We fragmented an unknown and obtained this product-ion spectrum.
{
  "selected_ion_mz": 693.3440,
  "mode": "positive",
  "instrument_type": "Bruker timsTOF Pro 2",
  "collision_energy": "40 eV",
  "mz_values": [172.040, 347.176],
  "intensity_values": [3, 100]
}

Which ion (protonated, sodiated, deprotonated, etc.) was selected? [2M+H]+
exact_mass_neutral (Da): 346.1681
What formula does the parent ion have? C44H45N4O4+
Interpreted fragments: 347.176 C22H23N2O2+; 172.040 C10H6NO2+
Give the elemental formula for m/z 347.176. C22H23N2O2+
Neutral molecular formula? C22H22N2O2
Rings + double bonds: 13
What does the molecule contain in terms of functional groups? amide; benzene ring; pyridine
Tentative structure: O=C(c1cc2ccccc2c(=O)[nH]1)N1CCCC(c2ccccc2)CC1
